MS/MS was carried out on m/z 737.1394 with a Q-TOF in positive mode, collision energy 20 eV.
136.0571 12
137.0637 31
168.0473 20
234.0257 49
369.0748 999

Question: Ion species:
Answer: [2M+H]+
Question: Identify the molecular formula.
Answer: C16H17FN2O3S2
Question: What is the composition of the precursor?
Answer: C32H35F2N4O6S4+
Question: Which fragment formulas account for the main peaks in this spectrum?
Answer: 234.0257 C8H12NO3S2+
Question: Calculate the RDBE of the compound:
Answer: 9
Question: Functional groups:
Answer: amide; aniline nitrogen; sulfonamide; benzene ring; thiophene; aryl fluoride
Question: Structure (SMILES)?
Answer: CC(=O)NCCc1ccc(S(=O)(=O)N2CCc3cc(F)ccc32)s1
